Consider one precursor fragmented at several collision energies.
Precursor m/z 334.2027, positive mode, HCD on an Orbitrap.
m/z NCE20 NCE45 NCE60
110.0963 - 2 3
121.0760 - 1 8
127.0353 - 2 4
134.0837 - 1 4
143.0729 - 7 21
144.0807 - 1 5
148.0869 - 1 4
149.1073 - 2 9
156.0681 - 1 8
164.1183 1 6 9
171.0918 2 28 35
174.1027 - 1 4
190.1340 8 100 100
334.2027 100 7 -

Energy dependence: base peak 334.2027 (C20H24N5+) at low CE -> 190.1340 (C11H16N3+) at high CE.
PRECURSOR_TYPE: [M+H]+. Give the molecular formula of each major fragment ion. 190.1340 C11H16N3+; 171.0918 C11H11N2+. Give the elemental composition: C20H23N5. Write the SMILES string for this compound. Cc1nc(C)c(C)c(N2CCN(c3ccnc4ccccc34)CC2)n1.
